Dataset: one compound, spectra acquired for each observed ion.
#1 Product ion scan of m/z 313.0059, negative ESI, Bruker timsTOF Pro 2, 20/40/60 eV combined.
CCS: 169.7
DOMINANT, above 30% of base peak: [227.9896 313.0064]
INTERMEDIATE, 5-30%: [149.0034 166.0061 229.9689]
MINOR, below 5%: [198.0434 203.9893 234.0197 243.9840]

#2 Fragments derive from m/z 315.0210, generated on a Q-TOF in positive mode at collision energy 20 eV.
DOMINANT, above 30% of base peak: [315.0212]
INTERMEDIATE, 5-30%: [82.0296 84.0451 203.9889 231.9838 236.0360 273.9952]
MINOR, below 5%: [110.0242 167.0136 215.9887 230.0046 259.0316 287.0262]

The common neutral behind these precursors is 314.0132 from 313.0059 as [M-H]-; 314.0137 from 315.0210 as [M+H]+.
formula: C12H11ClN2O4S
fragments: from the [M+H]+ precursor, 287.0262 C11H12ClN2O3S+; 231.9838 C8H7ClNO3S+; 203.9889 C7H7ClNO2S+; 84.0451 C4H6NO+; 82.0296 C4H4NO+
smiles: Cc1cc(C(=O)Nc2ccc(Cl)c(S(C)(=O)=O)c2)on1
